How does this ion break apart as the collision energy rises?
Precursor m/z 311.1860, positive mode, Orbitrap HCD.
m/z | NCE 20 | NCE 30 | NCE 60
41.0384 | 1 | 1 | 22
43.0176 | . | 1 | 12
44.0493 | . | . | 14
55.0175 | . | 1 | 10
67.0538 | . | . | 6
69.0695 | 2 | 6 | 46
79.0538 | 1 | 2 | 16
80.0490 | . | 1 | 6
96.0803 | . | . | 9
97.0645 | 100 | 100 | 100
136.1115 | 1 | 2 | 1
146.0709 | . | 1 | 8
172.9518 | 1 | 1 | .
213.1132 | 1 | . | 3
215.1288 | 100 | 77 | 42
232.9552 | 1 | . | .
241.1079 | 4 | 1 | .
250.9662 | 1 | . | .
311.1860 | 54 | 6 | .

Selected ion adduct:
[M+H]+
Which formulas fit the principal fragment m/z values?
215.1288 C12H15N4+, 97.0645 C6H9O+, 79.0538 C6H7+, 69.0695 C5H9+, 55.0175 C3H3O+, 44.0493 C2H6N+, 43.0176 C2H3O+, 41.0384 C3H5+
State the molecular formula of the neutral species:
C18H22N4O
Annotation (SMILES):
C1C2CN(c3ccc(C#N)cn3)CC2CN1C(=O)C1CC1(C)C
